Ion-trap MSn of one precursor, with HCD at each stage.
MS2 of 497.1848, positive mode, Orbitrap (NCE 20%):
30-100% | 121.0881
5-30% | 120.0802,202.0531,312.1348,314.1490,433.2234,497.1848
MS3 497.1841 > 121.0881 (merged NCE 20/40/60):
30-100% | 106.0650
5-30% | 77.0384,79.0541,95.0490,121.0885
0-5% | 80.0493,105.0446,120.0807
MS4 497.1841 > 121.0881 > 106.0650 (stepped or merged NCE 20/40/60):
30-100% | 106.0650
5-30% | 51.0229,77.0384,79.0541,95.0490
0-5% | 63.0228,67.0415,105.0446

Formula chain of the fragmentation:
C25H29N4O5S+ -(C17H18N3O5S)-> C8H11N+ -(CH3)-> C7H8N+
Adduct: [M+H]+. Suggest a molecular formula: C25H28N4O5S. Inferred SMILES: CCCc1nn2c(c1-c1ccc(OC)c(S(=O)(=O)Nc3ccc(CC)cc3)c1)NC(=O)CCC2=O.
